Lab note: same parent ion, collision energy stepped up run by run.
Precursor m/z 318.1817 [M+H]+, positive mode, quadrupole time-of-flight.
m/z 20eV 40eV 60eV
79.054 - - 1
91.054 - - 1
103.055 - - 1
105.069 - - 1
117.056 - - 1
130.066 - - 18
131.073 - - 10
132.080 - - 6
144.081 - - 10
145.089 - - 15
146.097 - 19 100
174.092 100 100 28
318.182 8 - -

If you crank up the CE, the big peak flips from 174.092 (C11H12NO+) to 146.097 (C10H12N+).
- Main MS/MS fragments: 174.092 C11H12NO+; 146.097 C10H12N+; 145.089 C10H11N+; 144.081 C10H10N+; 130.066 C9H8N+
- Neutral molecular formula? C17H23N3O3
- Which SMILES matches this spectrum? CN1C(=O)CCc2cc(CN3CCCC(O)(C(N)=O)C3)ccc21
